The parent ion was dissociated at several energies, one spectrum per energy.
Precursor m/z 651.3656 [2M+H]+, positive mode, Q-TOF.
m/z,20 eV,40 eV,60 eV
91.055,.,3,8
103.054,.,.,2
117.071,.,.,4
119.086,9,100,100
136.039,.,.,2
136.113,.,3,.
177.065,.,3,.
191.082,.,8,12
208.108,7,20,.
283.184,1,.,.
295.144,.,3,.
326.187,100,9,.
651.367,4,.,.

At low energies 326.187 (C19H24N3O2+) dominates the spectrum; 119.086 (C9H11+) does so at high energies.
Write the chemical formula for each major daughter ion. 326.187 C19H24N3O2+; 208.108 C10H14N3O2+; 191.082 C10H11N2O2+; 119.086 C9H11+
Q: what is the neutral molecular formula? C19H23N3O2
Q: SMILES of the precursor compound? c1(CC)ccc(CNC(=O)NCc2cccc(C(=O)NC)c2)cc1
